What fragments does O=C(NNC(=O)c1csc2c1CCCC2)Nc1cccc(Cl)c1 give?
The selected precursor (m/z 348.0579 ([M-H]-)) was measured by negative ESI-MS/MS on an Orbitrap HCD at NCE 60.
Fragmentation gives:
over 30%: 195.0587,57.0088 [CHN2O-],137.0422 | 5 to 30%: 41.9980 [CNO-],139.0579,161.0710,139.0213
